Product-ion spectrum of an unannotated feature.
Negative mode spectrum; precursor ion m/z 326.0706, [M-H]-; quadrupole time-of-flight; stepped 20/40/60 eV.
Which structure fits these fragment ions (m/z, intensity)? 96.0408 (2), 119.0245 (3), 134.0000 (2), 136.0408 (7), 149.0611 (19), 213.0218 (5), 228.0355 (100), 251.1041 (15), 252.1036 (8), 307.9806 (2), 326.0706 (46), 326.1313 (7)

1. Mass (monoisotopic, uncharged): 327.0777
2. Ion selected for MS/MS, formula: C14H16NO6S-
3. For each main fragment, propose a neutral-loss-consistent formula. 228.0355 C9H10NO4S-; 149.0611 C9H9O2-
4. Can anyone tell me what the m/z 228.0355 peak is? C9H10NO4S-
5. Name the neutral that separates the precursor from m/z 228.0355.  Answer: C5H6O2
6. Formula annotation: C14H17NO6S
7. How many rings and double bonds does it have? 7
8. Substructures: carboxylic acid; sulfonamide; benzene ring
9. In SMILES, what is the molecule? O=C(O)C1CC(NS(=O)(=O)c2ccc3c(c2)OCCCO3)C1
